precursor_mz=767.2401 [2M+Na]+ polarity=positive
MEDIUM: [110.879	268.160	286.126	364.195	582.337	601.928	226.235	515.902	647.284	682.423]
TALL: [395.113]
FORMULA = C18H20N4O3S
RDBE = 11
INSTRUMENT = Bruker timsTOF Pro 2
COLLISION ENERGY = 40 eV
CCS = 290.0
